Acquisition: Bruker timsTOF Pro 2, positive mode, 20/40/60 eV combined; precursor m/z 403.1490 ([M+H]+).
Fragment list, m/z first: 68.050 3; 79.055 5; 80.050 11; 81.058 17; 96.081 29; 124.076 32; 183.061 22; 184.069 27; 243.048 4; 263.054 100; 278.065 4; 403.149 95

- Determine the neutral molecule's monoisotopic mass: 402.1413
- Any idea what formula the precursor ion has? C21H24FN2O3S+
- Top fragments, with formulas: 263.054 C14H12FO2S+; 124.076 C7H10NO+; 96.081 C6H10N+
- State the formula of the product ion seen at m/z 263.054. C14H12FO2S+
- Which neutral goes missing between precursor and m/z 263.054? C7H12N2O
- What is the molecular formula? C21H23FN2O3S
- Ring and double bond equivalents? 11
- Functional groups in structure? secondary amine, benzene ring, aryl fluoride
- Canonical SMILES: CCc1onc(C)c1CNC(c1ccc(F)cc1)c1cccc(S(C)(=O)=O)c1
